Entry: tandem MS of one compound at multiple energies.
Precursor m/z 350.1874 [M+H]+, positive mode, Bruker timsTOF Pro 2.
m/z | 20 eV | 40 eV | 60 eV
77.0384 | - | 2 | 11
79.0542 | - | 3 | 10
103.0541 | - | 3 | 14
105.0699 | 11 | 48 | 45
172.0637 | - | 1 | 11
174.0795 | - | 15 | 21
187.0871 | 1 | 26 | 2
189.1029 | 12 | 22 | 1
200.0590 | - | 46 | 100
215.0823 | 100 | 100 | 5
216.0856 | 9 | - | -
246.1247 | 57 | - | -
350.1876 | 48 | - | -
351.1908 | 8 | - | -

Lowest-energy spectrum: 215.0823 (C12H11N2O2+) on top. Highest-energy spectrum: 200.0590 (C11H8N2O2+) on top.
1. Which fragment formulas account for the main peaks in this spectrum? 246.1247 C13H16N3O2+, 215.0823 C12H11N2O2+, 200.0590 C11H8N2O2+, 189.1029 C11H13N2O+, 187.0871 C11H11N2O+, 174.0795 C10H10N2O+, 172.0637 C10H8N2O+, 105.0699 C8H9+
2. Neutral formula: C21H23N3O2
3. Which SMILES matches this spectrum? COc1ccccc1-c1nn(C)cc1C(=O)N(C)C(C)c1ccccc1
